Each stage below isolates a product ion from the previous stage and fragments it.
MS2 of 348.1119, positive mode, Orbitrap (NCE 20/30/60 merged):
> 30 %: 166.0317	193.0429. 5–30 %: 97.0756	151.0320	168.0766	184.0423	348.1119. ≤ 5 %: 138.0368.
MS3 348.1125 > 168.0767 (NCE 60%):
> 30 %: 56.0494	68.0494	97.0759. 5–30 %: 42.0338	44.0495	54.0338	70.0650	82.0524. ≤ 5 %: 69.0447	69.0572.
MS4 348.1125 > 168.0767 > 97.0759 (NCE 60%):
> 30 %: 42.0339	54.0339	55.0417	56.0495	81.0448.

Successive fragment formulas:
C15H18N5O3S+ -(C8H8N2OS)-> C7H10N3O2+ -(C2HNO2)-> C5H9N2+
Which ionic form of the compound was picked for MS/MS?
[M+H]+
Determine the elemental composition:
C15H17N5O3S
Deduced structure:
Cc1sc2nc(CN3CCN4C(=O)NC(=O)C4C3)[nH]c(=O)c2c1C
